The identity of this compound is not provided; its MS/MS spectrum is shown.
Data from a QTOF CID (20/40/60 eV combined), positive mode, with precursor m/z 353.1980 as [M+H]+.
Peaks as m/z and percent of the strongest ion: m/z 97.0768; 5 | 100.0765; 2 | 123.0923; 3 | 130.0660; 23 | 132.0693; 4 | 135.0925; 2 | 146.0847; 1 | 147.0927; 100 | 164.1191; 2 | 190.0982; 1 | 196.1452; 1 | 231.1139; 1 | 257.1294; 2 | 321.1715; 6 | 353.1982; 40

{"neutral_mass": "352.1899", "precursor_ion": "C20H25N4O2+", "fragments": "321.1715 C19H21N4O+, 147.0927 C9H11N2+, 132.0693 C8H8N2+, 130.0660 C9H8N+, 97.0768 C5H9N2+", "neutral_losses": "CH4O (methanol) to 321.1715", "diagnostic_ions": "130.0660 = indolylmethyl (quinolinium)", "formula": "C20H24N4O2", "rdbe": "11", "groups": "amide; methoxy; benzene ring; indole; pyrrolidine; imidazole", "smiles": "COC1CC(c2nc(C)c(C)[nH]2)N(C(=O)Cc2c[nH]c3ccccc23)C1"}
